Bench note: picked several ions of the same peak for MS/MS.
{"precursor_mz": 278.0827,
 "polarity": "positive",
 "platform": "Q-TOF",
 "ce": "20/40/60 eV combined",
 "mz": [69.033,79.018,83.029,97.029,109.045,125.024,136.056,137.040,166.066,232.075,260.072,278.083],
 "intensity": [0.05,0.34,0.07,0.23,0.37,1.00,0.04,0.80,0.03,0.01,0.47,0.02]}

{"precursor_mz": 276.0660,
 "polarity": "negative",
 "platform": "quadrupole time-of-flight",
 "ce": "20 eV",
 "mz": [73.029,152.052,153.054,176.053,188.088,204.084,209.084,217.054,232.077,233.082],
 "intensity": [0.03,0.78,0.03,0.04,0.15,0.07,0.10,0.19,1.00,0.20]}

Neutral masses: 277.0754 from 278.0827 as [M+H]+, 277.0733 from 276.0660 as [M-H]-.
FORMULA	C14H12FNO4
FRAGMENTS	from the [M-H]- precursor, 232.077 C13H11FNO2-; 204.084 C12H11FNO-; 188.088 C12H11FN-; 152.052 C8H7FNO-
SMILES	c1(CNC(=O)c2cc(C)cc(F)c2)ccc(C(=O)O)o1
NAME	5-{[(3-fluoro-5-methylphenyl)formamido]methyl}furan-2-carboxylic acid
